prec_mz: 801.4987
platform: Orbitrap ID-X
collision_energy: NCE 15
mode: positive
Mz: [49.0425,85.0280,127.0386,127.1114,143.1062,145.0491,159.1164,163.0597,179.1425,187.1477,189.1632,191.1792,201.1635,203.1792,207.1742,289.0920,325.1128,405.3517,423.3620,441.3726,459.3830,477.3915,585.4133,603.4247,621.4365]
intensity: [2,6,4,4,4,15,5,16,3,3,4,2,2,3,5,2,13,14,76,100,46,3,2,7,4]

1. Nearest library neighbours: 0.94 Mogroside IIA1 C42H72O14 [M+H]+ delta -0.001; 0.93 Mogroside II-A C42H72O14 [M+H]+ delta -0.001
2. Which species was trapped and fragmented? [M+H]+
3. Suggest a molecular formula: C42H72O14
4. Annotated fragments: 603.4247 C36H59O7+, 459.3830 C30H51O3+, 441.3726 C30H49O2+, 423.3620 C30H47O+, 405.3517 C30H45+, 325.1128 C12H21O10+, 163.0597 C6H11O5+, 145.0491 C6H9O4+
5. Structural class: Steroidal glycosides
6. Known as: Mogroside II-A2
7. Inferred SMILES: CC(CCC(O)C(C)(C)O)C1CCC2(C)C3CC=C4C(CCC(OC5OC(COC6OC(CO)C(O)C(O)C6O)C(O)C(O)C5O)C4(C)C)C3(C)C(O)CC12C
